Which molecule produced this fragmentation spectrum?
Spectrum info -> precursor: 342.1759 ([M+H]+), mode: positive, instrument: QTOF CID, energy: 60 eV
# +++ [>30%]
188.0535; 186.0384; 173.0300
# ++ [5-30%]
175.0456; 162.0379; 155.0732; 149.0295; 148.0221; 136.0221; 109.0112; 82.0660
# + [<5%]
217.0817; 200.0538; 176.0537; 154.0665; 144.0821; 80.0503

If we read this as [M+H]+, the neutral should be 342.1759 - 1.0073 = 341.1686 Da.
37 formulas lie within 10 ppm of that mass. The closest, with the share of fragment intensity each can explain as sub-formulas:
C15H30ClFNO2P -0.1 ppm, 70%
C15H24FN5OS +0.2 ppm, 80%
C12H22F3N5O3 +3.4 ppm, 76%
C18H23N5S +3.5 ppm, 87%
Preferred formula C18H23N5S -- +3.5 ppm, RDBE 10, strongest fragment support.
Annotated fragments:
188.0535 C11H10NS+, loss of C7H14N4
186.0384 C11H8NS+, loss of C7H16N4
175.0456 C10H9NS+, loss of C8H15N4
173.0300 C10H7NS+, loss of C8H17N4
148.0221 C8H6NS+, loss of C10H18N4
136.0221 C7H6NS+, loss of C11H18N4
82.0660 C5H8N+, loss of C13H16N4S
Rough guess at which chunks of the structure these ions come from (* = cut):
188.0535 *CCCC(*)c1nc2ccccc2s1
186.0384 *CCCC(*)c1nc2ccccc2s1
175.0456 *CCC(*)c1nc2ccccc2s1
173.0300 *CCC(*)c1nc2ccccc2s1
Candidate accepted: CC(C)Cn1ncnc1CN1CCCC1c1nc2ccccc2s1, C18H23N5S.
